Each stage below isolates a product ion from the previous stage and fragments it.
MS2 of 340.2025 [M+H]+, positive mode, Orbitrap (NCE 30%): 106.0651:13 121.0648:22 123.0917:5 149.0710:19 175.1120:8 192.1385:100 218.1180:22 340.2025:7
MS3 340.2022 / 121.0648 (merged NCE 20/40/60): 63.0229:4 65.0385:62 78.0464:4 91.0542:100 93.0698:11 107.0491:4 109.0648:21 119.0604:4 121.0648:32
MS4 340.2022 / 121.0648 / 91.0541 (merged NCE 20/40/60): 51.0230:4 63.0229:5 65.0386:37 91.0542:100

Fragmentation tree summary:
C20H26N3O2+, minus C12H17N3O gives C8H9O+, minus CH2O gives C7H7+
{"formula": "C20H25N3O2", "smiles": "COc1ccccc1CC1CCCN1C(=O)NCCc1cccnc1"}
